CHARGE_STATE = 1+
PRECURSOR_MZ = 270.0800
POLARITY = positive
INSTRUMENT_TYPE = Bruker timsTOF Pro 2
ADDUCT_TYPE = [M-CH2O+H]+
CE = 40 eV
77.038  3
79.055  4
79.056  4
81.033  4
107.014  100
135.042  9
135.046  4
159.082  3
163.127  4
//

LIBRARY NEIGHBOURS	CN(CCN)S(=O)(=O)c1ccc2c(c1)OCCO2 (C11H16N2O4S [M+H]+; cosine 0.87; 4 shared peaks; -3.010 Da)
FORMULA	C13H17NO5S
PRECURSOR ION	C12H16NO4S+
RDBE	6
SMILES	CC(NC(=O)CS(C)(=O)=O)c1ccc2c(c1)OCCO2
